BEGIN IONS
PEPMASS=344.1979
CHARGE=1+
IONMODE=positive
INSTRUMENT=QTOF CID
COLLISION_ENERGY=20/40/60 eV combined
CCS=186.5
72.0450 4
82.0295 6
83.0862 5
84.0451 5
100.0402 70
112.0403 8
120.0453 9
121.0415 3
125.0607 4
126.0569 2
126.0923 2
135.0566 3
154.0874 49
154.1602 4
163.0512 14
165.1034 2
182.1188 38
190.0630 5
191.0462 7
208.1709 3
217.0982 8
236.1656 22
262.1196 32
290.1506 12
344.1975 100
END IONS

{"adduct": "[M+H]+", "formula": "C19H25N3O3", "smiles": "O=C(CCc1nc(-c2ccco2)no1)N(CC1CC1)C1CCCCC1", "name": "N-cyclohexyl-N-(cyclopropylmethyl)-3-[3-(furan-2-yl)-1,2,4-oxadiazol-5-yl]propanamide"}
